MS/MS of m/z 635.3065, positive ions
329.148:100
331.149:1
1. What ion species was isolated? [2M+Na]+
2. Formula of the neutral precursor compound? C16H22N2O4
3. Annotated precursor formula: C32H44N4NaO8+
4. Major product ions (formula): 329.148 C16H22N2NaO4+
5. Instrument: Bruker timsTOF Pro 2
6. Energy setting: 40 eV
7. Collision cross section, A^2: 244.1
